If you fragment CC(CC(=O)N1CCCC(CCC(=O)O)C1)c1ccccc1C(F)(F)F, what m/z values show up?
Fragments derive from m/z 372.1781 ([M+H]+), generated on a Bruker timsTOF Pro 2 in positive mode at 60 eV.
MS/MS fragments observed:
[m/z: 81.0711 | height: 23; m/z: 95.0865 | height: 33; m/z: 96.0822 | height: 100; m/z: 129.0708 | height: 29; m/z: 133.0460 | height: 46; m/z: 140.1079 | height: 38; m/z: 147.0616 | height: 25; m/z: 153.0522 | height: 31]
Collision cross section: 178.1
